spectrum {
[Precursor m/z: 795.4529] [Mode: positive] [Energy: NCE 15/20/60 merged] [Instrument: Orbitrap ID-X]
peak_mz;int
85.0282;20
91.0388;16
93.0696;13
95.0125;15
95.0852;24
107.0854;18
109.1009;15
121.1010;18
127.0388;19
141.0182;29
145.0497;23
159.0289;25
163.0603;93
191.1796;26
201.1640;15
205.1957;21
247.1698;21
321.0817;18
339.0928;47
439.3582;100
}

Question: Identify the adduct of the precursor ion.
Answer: [M+H]+
Question: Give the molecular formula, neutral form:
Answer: C42H66O14
Question: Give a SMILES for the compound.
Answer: C1CC(C)(C)CC2C3=CCC4C5(C)CCC(OC6OC(C(=O)O)C(O)C(OC7OC(CO)C(O)C(O)C7O)C6O)C(C)(C)C5CCC4(C)C3(C)CCC12C(=O)O
Question: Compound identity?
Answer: Calenduloside G
Question: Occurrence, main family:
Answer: Araliaceae
